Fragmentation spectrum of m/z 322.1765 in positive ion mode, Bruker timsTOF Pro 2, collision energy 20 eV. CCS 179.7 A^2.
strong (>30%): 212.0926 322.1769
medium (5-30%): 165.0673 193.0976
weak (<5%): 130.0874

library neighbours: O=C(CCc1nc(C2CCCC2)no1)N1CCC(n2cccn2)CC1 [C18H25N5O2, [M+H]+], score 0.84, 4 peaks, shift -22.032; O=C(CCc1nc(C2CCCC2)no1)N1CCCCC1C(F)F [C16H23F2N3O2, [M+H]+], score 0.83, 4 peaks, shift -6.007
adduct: [M+H]+
formula: C16H23N3O4
name: 1-[3-(3-cyclopentyl-1,2,4-oxadiazol-5-yl)propanoyl]-3-methylpyrrolidine-3-carboxylic acid
smiles: CC1(C(=O)O)CCN(C(=O)CCc2nc(C3CCCC3)no2)C1
